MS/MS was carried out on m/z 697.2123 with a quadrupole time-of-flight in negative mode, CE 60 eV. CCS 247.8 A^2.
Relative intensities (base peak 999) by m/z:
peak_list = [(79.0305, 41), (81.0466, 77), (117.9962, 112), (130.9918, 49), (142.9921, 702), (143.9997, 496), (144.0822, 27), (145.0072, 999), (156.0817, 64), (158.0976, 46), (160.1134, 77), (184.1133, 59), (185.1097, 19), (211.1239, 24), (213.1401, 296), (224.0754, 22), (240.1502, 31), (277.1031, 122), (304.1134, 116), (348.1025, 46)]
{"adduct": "[2M-H]-", "formula": "C16H19N3O4S", "fragments": "145.0072 C4H5N2O2S-, 142.9921 C4H3N2O2S-, 117.9962 C3H4NO2S-", "groups": "carboxylic acid; aniline nitrogen; sulfonamide; benzene ring; pyrazole", "smiles": "c1(C)cc(C)c2c(c1)N(S(=O)(=O)c1cnn(CC(=O)O)c1)CCC2"}
